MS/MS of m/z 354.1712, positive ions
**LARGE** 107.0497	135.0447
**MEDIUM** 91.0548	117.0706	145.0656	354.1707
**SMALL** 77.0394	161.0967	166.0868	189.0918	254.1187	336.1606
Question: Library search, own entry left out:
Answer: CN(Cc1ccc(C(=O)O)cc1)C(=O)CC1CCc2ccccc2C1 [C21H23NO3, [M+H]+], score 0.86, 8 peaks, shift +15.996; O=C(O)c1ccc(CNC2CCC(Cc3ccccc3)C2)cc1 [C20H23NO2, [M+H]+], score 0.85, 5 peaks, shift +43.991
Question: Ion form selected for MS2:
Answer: [M+H]+
Question: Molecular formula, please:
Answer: C21H23NO4
Question: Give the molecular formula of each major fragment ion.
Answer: 145.0656 C10H9O+; 135.0447 C8H7O2+; 107.0497 C7H7O+
Question: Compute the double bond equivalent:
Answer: 11
Question: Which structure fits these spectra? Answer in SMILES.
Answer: CN(Cc1ccc(C(=O)O)cc1)C(=O)C1CCCOC1c1ccccc1
Question: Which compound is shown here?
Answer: 4-{[N-methyl-1-(2-phenyloxan-3-yl)formamido]methyl}benzoic acid
Question: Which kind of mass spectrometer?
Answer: Bruker timsTOF Pro 2
Question: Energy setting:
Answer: 20/40/60 eV combined
Question: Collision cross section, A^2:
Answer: 188.6
